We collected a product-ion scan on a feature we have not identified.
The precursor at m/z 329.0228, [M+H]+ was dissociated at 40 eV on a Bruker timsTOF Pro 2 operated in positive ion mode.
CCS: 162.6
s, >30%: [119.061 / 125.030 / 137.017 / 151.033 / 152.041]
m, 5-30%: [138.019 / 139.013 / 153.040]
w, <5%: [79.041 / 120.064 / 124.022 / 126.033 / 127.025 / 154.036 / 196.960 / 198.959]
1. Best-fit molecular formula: C13H10F2N2O2S2
2. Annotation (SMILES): O=S(=O)(c1ccc(F)cc1F)N1CCSc2ccncc21
